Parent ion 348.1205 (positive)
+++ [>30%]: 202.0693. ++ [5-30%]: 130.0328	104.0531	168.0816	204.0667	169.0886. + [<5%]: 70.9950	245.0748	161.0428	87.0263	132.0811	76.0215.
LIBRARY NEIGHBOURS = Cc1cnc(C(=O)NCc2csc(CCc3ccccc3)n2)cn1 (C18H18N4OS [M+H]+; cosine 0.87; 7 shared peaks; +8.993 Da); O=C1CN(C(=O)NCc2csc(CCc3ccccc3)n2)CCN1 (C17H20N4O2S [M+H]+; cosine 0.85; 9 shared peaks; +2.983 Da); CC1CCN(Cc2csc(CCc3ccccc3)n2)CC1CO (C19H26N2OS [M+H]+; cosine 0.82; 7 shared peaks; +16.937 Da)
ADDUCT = [M+H]+
NEUTRAL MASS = 347.1126
CANDIDATE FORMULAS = C9H23ClFN7S2 (+1.0 ppm), C17H21N3OS2 (+1.8 ppm), C11H23F2N3O3S2 (-4.8 ppm), C13H21ClF3NO4 (+6.1 ppm); 75 CHNOPSFCl formulas within 10 ppm
FORMULA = C17H21N3OS2
FRAGMENTS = 245.0748 C13H13N2OS+, 202.0693 C12H12NS+, 130.0328 C5H8NOS+, 104.0531 C4H10NS+, 70.9950 C3H3S+
NAME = N-{[2-(2-phenylethyl)-1,3-thiazol-4-yl]methyl}thiomorpholine-4-carboxamide
SMILES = O=C(NCc1csc(CCc2ccccc2)n1)N1CCSCC1
INSTRUMENT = Bruker timsTOF Pro 2
COLLISION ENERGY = 40 eV
CCS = 180.4
